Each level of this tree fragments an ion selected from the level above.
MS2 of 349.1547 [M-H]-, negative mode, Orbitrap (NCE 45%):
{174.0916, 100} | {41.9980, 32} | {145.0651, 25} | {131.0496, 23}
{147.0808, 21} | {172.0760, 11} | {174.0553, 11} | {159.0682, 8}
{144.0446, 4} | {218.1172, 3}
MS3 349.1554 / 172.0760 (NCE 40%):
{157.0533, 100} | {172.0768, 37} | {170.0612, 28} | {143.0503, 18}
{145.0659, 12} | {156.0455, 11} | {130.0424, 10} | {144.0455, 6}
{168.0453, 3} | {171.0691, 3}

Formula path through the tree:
C21H21N2O3-, minus C10H11NO2 gives C11H10NO-
Which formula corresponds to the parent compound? C21H22N2O3. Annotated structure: NC(=O)c1ccccc1CCC(=O)N1Cc2ccc(O)cc2C2(CC2)C1.
